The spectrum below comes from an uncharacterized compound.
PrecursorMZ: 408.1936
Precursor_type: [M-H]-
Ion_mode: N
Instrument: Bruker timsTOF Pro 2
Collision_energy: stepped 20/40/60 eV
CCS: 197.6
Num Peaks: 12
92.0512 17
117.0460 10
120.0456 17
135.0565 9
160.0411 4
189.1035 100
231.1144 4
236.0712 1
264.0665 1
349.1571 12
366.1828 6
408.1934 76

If [M-H]- is correct, the neutral compound is 408.1936 + 1.0073 = 409.2009 Da.
The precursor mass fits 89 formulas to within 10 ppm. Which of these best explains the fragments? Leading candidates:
C23H27N3O4 +1.8 ppm, 100%
C18H28ClN7O2 +3.9 ppm, 100%
C17H28N7O3P +4.3 ppm, 100%
C21H24FN7O -4.3 ppm, 100%
Rather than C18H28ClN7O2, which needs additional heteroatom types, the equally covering C23H27N3O4 is selected (+1.8 ppm, RDBE 12).
Interpretation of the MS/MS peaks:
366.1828 C21H24N3O3-, loss of ketene (C2H2O)
349.1571 C21H21N2O3-, loss of C2H5NO
189.1035 C11H13N2O-, loss of C12H13NO3
135.0565 C7H7N2O-, loss of C16H19NO3
120.0456 C7H6NO-, loss of C16H20N2O3
117.0460 C7H5N2-, loss of C16H21NO4
92.0512 C6H6N-, loss of C17H20N2O4
Observed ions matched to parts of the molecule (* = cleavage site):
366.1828 *NC(CC(=O)Nc1ccccc1C(=O)N1CCCC1)c1ccc(OC)cc1
349.1571 *C(CC(=O)Nc1ccccc1C(=O)N1CCCC1)c1ccc(OC)cc1
189.1035 *Nc1ccccc1C(=O)N1CCCC1
92.0512 *Nc1ccccc1*
Output: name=3-acetamido-3-(4-methoxyphenyl)-N-[2-(pyrrolidine-1-carbonyl)phenyl]propanamide; formula=C23H27N3O4; smiles=COc1ccc(C(CC(=O)Nc2ccccc2C(=O)N2CCCC2)NC(C)=O)cc1
